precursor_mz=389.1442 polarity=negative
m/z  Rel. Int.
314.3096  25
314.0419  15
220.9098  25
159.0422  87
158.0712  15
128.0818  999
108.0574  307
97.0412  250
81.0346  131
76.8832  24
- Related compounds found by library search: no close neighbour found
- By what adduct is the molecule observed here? [M+HCOO]-
- Neutral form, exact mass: 344.1460
- Which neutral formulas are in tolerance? C15H19F3N4O2 (0.0 ppm), C12H26ClFN4O2S (+3.2 ppm), C16H24O8 (-3.3 ppm), C19H27Cl2F (-4.0 ppm); 63 CHNOPSFCl formulas within 10 ppm
- Candidate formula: C15H19F3N4O2
- Unsaturation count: 7
- Please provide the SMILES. C(Cc1ccc(C(F)(F)F)cc1)NC(=O)N1CC(NC(=O)NC)C1
- Proposed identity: 3-[(methylcarbamoyl)amino]-N-{2-[4-(trifluoromethyl)phenyl]ethyl}azetidine-1-carboxamide
- Instrument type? Bruker timsTOF Pro 2
- CE: 60 eV
- Collision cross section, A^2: 189.6
